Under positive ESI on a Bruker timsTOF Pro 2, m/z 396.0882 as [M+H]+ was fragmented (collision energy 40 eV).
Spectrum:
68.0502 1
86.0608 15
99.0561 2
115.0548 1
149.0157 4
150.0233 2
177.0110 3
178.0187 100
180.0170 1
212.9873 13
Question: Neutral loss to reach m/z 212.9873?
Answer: C8H13N3O2
Question: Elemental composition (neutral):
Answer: C18H19Cl2N3O3
Question: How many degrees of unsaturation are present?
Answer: 10
Question: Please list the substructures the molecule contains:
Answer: amide; alcohol; benzene ring; pyrrolidine; aryl chloride
Question: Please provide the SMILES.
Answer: CCc1nnc(C2CC(O)CN2C(=O)C2CC2c2cccc(Cl)c2Cl)o1
